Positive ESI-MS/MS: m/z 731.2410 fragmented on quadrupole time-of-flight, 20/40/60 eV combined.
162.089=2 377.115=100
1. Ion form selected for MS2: [2M+Na]+
2. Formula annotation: C16H22N2O5S
3. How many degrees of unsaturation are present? 7
4. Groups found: carboxylic acid, amide, sulfonamide, benzene ring, piperidine
5. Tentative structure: C1CCC(CCC(=O)O)N(C(=O)c2cccc(CS(N)(=O)=O)c2)C1
